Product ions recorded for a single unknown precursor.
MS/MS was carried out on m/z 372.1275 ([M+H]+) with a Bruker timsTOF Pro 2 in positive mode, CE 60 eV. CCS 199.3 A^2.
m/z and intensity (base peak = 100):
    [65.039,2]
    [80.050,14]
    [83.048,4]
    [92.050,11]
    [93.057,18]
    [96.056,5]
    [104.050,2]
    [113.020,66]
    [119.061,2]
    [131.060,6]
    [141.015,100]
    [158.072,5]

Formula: C18H15F2N5O2
Smiles: O=C(CNC(=O)c1cc(F)cc(F)c1)Nc1cnn(Cc2ccncc2)c1
